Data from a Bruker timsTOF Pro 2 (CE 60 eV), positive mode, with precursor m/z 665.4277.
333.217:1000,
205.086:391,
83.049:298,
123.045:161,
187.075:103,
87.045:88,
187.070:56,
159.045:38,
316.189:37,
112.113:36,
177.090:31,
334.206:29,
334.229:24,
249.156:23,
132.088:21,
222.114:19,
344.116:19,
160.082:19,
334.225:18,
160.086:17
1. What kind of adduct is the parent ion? [2M+H]+
2. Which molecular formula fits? C19H28N2O3
3. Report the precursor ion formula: C38H57N4O6+
4. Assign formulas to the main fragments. 333.217 C19H29N2O3+, 316.189 C19H26NO3+, 205.086 C12H13O3+, 187.075 C12H11O2+, 159.045 C10H7O2+, 123.045 C7H7O2+, 87.045 C4H7O2+, 83.049 C5H7O+
5. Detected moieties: amide; primary amine; benzene ring; piperidine
6. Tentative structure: CC(N)C1CCCN(C(=O)c2ccccc2OCC2CCCO2)C1
